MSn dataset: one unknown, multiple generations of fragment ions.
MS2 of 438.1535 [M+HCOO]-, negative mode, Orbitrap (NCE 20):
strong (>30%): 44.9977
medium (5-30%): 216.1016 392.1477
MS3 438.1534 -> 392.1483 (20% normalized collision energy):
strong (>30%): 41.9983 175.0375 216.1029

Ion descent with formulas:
C22H23F3NO5- -(CH2O2)-> C21H21F3NO3-
What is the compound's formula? C21H22F3NO3
Best-matching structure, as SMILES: O=C(Cc1ccc(OC(F)(F)F)cc1)NC1CCC(O)(c2ccccc2)CC1
